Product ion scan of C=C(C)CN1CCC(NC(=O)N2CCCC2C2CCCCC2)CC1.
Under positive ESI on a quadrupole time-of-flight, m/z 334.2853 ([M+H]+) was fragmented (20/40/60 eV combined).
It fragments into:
BIG PEAKS (30-100%): 180.139 [C11H18NO+]	181.135 [C10H17N2O+]	334.286 [C20H36N3O+] | MID-SIZE PEAKS (5-30%): 81.071 [C6H9+]	95.087 [C7H11+]	100.077 [C5H10NO+]	138.129 [C9H16N+]	154.160 [C10H20N+]
Ion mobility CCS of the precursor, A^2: 185.7
